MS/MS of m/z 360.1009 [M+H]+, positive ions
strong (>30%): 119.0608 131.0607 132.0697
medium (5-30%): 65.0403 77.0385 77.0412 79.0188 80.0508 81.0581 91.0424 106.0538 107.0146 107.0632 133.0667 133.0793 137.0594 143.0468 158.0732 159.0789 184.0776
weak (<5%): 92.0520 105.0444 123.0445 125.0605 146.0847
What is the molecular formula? C17H17N3O4S. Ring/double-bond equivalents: 11. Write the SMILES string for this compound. COc1ccc(S(=O)(=O)Nc2cccc(-n3cccn3)c2)cc1OC. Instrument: Bruker timsTOF Pro 2. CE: 60 eV. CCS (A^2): 262.4.
